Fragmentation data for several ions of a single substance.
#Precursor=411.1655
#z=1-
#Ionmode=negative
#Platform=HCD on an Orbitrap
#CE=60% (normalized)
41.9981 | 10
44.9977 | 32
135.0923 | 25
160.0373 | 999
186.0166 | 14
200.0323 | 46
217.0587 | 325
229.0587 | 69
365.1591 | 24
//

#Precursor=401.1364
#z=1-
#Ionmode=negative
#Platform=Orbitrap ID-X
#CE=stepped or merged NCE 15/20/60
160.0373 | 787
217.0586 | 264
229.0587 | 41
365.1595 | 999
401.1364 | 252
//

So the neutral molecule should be 366.1673 from 411.1655 as [M+HCOO]-; 366.1670 from 401.1364 as [M+Cl]-.
- Which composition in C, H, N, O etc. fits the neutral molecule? C18H21F3N4O
- Write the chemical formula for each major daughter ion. from the [M+Cl]- precursor, 365.1595 C18H20F3N4O-; 160.0373 C7H5F3N-
- SMILES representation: Cn1nccc1C1CCCN(CC(=O)Nc2cccc(C(F)(F)F)c2)C1
